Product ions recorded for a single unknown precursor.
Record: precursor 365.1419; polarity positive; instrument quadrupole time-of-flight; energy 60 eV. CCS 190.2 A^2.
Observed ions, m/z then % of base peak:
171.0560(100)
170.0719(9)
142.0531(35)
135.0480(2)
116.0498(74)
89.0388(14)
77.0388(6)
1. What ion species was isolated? [M+H]+
2. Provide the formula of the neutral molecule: C20H17FN4O2
3. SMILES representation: O=C(c1ccn(-c2ccccc2)n1)N1CCN(c2cccc(F)c2)C(=O)C1
4. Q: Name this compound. 1-(3-fluorophenyl)-4-(1-phenyl-1H-pyrazole-3-carbonyl)piperazin-2-one
